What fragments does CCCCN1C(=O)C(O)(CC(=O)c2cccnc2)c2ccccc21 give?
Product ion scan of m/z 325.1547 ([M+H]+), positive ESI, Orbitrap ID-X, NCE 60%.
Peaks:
productMz:122.0597 | ab:100.0 | assignment:C7H8NO+
productMz:106.0285 | ab:36.4 | assignment:C6H4NO+
productMz:78.0336 | ab:29.7 | assignment:C5H4N+
productMz:80.0492 | ab:19.1 | assignment:C5H6N+
productMz:96.0441 | ab:7.1 | assignment:C5H6NO+
productMz:172.0392 | ab:6.9 | assignment:C10H6NO2+
productMz:223.0868 | ab:2.2 | assignment:C14H11N2O+
